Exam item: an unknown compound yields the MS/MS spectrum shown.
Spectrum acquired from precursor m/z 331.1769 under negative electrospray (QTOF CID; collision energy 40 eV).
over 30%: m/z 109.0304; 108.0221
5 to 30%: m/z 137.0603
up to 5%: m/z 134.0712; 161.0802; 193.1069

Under [M-H]-, neutral M equals 331.1769 + 1.0073 = 332.1842 Da.
formula_candidates=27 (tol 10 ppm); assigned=C17H24N4O3; error=-2.0 ppm; rdbe=8
Working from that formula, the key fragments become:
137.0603 C8H9O2-, loss of C9H14N4O
109.0304 C6H5O2-, loss of C11H18N4O
108.0221 C4H2N3O-, loss of C13H21NO2
Putative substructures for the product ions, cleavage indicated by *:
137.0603 *Oc1ccccc1OCC
109.0304 *Oc1ccccc1O*
These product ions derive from CCOc1ccccc1OCCN1CC(OC)C(c2c[nH]nn2)C1, molecular formula C17H24N4O3.
